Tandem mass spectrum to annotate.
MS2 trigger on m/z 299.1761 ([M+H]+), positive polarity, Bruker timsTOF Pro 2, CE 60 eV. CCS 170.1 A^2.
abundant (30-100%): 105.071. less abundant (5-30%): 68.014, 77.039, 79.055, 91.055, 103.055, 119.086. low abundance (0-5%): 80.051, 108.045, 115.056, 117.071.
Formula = C18H22N2O2
Rdbe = 9
Groups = amide, benzene ring
Smiles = Cc1cccc(C(C)(C)CNC(=O)c2conc2C2CC2)c1
Name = 3-cyclopropyl-N-[2-methyl-2-(3-methylphenyl)propyl]-1,2-oxazole-4-carboxamide
